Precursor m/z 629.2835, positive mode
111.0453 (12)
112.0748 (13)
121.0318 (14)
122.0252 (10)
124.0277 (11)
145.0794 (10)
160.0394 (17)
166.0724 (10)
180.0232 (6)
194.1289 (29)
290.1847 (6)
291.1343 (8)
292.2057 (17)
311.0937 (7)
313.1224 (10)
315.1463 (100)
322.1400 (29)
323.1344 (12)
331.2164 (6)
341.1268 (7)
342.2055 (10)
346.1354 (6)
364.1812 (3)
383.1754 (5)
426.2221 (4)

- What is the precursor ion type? [2M+H]+
- What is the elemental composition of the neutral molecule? C16H18N4O3
- MS2 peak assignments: 315.1463 C16H19N4O3+; 194.1289 C10H16N3O+; 160.0394 C9H6NO2+; 122.0252 C6H4NO2+
- Substructure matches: amide, pyridine, pyrrolidine
- Inferred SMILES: c1(C)noc(C23CCCC2CN(C(=O)c2ccc(O)nc2)C3)n1
- MS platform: Bruker timsTOF Pro 2
- Which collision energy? 20/40/60 eV combined
- CCS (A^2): 240.8
